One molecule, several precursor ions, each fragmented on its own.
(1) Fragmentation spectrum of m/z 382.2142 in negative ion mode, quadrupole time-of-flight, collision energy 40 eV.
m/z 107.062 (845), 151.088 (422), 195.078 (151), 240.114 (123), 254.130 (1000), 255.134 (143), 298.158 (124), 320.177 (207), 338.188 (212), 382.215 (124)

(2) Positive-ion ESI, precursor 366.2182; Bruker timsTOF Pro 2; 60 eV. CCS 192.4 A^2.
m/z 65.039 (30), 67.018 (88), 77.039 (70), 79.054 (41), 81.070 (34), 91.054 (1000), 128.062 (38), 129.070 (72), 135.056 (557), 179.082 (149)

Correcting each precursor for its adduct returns 383.2215 from 382.2142 as [M-H]-; 383.2215 from 366.2182 as [M+H-H2O]+.
Give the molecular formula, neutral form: C22H29N3O3. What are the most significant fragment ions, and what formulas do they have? from the [M+H-H2O]+ precursor, 179.082 C9H11N2O2+, 135.056 C7H7N2O+, 91.054 C7H7+, 79.054 C6H7+, 77.039 C6H5+. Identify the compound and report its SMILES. CC1Cc2c(C(=O)N(Cc3ccccc3)CC3(O)CCCC3)n[nH]c2C(C)O1.
